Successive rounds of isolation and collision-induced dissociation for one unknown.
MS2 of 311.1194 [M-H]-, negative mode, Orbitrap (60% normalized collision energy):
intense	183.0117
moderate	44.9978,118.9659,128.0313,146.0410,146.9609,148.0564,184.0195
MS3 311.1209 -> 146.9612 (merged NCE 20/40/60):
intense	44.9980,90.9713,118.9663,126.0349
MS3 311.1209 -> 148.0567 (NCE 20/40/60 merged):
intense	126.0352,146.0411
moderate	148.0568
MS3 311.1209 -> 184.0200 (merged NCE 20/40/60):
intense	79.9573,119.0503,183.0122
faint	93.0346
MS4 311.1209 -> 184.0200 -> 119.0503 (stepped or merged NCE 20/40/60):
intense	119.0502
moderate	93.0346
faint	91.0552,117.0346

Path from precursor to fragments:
C18H16FN2O2- -(C9H9NO2)-> C9H7FN-
Question: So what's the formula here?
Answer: C18H17FN2O2
Question: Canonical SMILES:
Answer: c1cc(F)cc2c1N(C(=O)c1ccc(C3CC3)[nH]c1=O)CCC2
